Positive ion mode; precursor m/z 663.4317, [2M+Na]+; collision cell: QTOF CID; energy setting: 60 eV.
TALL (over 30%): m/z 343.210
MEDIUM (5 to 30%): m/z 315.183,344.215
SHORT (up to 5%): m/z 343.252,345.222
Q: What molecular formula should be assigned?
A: C17H28N4O2
